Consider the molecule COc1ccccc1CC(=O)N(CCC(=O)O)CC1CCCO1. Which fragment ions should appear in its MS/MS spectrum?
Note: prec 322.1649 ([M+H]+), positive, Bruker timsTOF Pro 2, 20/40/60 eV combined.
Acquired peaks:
70.0660: 3 / 85.0653: 5 / 91.0548: 45 / 93.0704: 4 / 114.0921: 30 / 121.0658: 49 / 156.1031: 3 / 174.1135: 100 / 304.1553: 3 / 322.1655: 39
Collision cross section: 173.2
